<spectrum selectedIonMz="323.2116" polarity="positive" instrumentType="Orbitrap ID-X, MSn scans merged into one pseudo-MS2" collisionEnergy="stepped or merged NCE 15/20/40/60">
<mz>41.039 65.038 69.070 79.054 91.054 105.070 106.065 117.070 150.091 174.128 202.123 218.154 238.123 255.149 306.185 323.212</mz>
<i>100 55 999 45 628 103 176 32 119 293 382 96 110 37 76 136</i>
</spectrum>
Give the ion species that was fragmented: [M+H]+. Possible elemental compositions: C21H26N2O (-0.6 ppm), C11H24F2N8O (+0.7 ppm), C13H30N4O3S (+1.4 ppm), C13H28ClFN6 (-1.5 ppm); 7 CHNOPSFCl formulas within 5 ppm. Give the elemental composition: C21H26N2O. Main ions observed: 238.123 C16H16NO+; 202.123 C13H16NO+; 174.128 C12H16N+; 150.091 C9H12NO+; 106.065 C7H8N+; 105.070 C8H9+; 91.054 C7H7+; 69.070 C5H9+. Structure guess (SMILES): CC(C1CC1)N(Cc1ccccc1)C(=O)CC(N)c1ccccc1.
